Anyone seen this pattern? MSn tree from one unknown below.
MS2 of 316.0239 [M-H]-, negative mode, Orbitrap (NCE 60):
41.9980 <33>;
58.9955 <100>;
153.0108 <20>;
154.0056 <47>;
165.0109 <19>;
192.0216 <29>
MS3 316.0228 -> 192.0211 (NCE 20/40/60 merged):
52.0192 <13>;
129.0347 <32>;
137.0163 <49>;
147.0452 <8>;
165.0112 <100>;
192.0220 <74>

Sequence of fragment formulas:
C13H15ClNO2S2- -(C3H8OS2)-> C10H7ClNO-
- Neutral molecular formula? C13H16ClNO2S2
- Structure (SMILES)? O=C(NCC1(O)CSCCSC1)c1cccc(Cl)c1
